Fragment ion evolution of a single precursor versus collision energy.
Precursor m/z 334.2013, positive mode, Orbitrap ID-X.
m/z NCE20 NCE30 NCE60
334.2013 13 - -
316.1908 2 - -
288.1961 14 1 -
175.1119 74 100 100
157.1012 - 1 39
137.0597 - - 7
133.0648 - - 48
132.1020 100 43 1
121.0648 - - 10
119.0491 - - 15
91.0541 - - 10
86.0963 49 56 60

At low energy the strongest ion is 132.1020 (C6H14NO2+), but at high energy 175.1119 (C12H15O+) outgrows it.
ADDUCT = [M+H]+
FRAGMENTS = 288.1961 C18H26NO2+, 175.1119 C12H15O+, 157.1012 C12H13+, 133.0648 C9H9O+, 132.1020 C6H14NO2+, 119.0491 C8H7O+, 86.0963 C5H12N+
FORMULA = C19H27NO4
CLASS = Carboxylic acids and derivatives
SMILES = CC(C)CC(NC(=O)Cc1ccc2c(c1)CCC(C)(C)O2)C(=O)O
